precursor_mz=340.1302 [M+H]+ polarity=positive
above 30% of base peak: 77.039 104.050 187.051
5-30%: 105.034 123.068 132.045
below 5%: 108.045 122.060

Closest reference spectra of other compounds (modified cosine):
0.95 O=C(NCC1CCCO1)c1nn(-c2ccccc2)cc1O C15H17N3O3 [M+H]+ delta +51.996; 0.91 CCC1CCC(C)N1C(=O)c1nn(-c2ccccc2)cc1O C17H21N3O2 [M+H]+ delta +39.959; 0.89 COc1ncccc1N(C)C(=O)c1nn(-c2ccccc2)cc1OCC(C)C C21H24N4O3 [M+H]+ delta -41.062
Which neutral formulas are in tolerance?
C10H19ClFN7O3 (+2.2 ppm), C18H17N3O4 (+3.0 ppm), C16H14FN7O (-4.3 ppm), C11H19F6N3S (+7.5 ppm), C15H27ClFNS2 (-8.3 ppm); 61 CHNOPSFCl formulas within 10 ppm
Candidate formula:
C18H17N3O4
Fragment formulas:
187.051 C10H7N2O2+; 104.050 C7H6N+; 77.039 C6H5+
SMILES:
COc1ccc(NC(=O)c2nn(-c3ccccc3)cc2O)cc1OC
Which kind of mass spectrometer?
Bruker timsTOF Pro 2
CE:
60 eV
CCS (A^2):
186.2
